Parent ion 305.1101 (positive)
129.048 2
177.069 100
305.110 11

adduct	[M+H]+
neutral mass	304.1028
formula	C11H20N4O2S2
smiles	CC(C)c1nsc(CN2CCC(NS(C)(=O)=O)C2)n1
instrument	Orbitrap ID-X
collision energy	NCE 20
